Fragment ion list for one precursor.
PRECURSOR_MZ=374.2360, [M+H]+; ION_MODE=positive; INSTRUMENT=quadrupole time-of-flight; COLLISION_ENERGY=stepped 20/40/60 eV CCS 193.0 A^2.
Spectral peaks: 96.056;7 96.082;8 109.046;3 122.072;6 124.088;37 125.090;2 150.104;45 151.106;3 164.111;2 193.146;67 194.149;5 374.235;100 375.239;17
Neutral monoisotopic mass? 373.2278
Q: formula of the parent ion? C20H29FN5O+
Mass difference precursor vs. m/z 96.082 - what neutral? C14H19FN4O
Substructure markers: 109.046 = fluorobenzyl
Formula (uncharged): C20H28FN5O
List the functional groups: amide; tertiary amine; benzene ring; piperidine; aryl fluoride
Any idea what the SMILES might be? CCN(Cc1cccc(F)c1)C(=O)CN1CCCC(c2nncn2CC)C1
